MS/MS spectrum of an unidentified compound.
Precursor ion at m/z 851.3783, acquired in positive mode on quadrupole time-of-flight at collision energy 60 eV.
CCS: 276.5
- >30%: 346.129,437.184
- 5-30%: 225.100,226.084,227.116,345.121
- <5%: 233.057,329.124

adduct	[2M+Na]+
formula	C26H26N2O3
smiles	O=C(Nc1ccccc1)C1CCN(C(=O)c2ccccc2OCc2ccccc2)CC1
